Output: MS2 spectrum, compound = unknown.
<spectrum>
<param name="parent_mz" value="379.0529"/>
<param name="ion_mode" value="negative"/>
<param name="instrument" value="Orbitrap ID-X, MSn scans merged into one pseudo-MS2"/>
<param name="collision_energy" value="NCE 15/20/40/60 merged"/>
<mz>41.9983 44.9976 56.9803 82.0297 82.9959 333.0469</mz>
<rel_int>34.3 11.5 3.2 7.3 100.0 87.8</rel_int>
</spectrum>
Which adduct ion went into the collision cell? [M+HCOO]-. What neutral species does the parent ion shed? CH2O2 (formic acid from the adduct) to 333.0469. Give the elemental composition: C16H15ClN2O2S. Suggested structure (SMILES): O=C(NCC1CC(=O)N(c2ccc(Cl)cc2)C1)c1cccs1.
